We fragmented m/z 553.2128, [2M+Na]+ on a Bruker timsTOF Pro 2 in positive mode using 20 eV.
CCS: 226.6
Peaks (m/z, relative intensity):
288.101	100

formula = C14H16FNO3
precursor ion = C28H32F2N2NaO6+
fragments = 288.101 C14H16FNNaO3+
